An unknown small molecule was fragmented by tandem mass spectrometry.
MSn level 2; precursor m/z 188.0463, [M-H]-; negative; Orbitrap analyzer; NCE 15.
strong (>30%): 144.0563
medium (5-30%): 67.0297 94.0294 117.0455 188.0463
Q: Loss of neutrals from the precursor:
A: CO2 (carbon dioxide) to 144.0563
Q: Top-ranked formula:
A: C9H7N3O2
Q: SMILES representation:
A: O=C(O)c1ccnc(-n2cccn2)c1
Q: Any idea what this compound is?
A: 2-(1H-Pyrazol-1-yl)isonicotinic acid
